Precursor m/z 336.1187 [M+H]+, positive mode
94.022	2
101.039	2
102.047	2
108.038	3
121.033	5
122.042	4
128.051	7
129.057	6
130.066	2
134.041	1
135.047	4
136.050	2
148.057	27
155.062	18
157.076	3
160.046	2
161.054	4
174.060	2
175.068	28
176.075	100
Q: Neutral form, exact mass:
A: 335.1104
Q: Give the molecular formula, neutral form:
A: C16H18FN3O2S
Q: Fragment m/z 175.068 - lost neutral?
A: C6H11NO2S
Q: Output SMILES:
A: Cc1cnn(-c2ccc(S(=O)(=O)N3CC4CCC3C4)cc2F)c1
Q: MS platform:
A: Bruker timsTOF Pro 2
Q: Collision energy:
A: 60 eV
Q: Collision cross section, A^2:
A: 182.8
